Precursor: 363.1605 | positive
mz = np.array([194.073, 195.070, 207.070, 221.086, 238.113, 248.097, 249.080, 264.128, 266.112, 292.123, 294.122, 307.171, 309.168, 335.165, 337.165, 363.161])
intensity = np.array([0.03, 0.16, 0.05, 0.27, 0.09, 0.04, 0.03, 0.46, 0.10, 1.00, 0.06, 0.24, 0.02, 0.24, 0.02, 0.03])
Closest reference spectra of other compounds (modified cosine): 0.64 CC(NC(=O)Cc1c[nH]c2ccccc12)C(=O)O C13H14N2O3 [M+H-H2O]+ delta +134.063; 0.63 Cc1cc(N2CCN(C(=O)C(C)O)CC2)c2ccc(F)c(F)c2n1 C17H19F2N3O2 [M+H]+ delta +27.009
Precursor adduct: [M+H]+
Q: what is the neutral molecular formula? C16H22N6O2S
Anyone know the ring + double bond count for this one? 9
Annotated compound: 3-methyl-4-[4-(2-methyl-3-oxopiperazin-1-yl)-6H,7H-thieno[3,2-d]pyrimidin-2-yl]piperazin-2-one
Any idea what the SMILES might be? CC1C(=O)NCCN1c1nc2c(c(N3CCNC(=O)C3C)n1)SCC2
Instrument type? Bruker timsTOF Pro 2
Collision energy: 40 eV
CCS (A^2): 190.3
